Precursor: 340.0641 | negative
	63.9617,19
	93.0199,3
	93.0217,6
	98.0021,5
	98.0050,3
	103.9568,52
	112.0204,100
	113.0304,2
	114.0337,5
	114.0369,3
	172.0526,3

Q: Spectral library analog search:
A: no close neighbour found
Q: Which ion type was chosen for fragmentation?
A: [M-H]-
Q: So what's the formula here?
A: C13H15F4NO3S
Q: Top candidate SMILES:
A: CC(c1ccc(F)cc1)S(=O)(=O)CC(=O)N(C)CC(F)(F)F
Q: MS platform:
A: Bruker timsTOF Pro 2
Q: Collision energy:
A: 60 eV
Q: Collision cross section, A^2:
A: 167.4
